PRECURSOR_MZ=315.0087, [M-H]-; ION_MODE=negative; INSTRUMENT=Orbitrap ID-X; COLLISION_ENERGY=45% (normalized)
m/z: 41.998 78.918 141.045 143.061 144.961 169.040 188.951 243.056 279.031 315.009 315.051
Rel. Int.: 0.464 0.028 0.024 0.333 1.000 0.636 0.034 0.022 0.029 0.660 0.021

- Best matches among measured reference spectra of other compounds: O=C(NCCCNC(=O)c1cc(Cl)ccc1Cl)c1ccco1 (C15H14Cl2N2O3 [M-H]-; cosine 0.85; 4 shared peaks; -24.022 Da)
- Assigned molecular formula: C16H10Cl2N2O
- What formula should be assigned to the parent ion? C16H9Cl2N2O-
- Assign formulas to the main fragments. 169.040 C10H5N2O-, 144.961 C6H3Cl2-, 143.061 C9H7N2-, 41.998 CNO-
- Best-matching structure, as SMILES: O=C(Nc1cnc2ccccc2c1)c1ccc(Cl)c(Cl)c1
